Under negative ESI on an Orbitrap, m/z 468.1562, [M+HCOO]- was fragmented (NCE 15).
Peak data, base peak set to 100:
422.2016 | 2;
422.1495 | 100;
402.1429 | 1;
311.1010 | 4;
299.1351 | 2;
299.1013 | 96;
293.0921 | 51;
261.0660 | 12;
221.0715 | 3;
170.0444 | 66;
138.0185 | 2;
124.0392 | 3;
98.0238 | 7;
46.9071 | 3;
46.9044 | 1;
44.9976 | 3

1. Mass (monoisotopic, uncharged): 423.1594
2. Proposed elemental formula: C23H22FN3O4
3. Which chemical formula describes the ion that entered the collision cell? C24H23FN3O6-
4. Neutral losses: CH2O2 (formic acid from the adduct) to 422.1495
5. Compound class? Organic acids and derivatives > Peptidomimetics > Hybrid peptides
6. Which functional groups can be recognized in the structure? ester, amide, lactam, methoxy, benzene ring, indole, aryl fluoride
7. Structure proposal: COC(=O)C(Cc1c[nH]c2ccccc12)NC(=O)C1CC(=O)N(c2ccccc2F)C1
8. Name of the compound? EiM08-09419
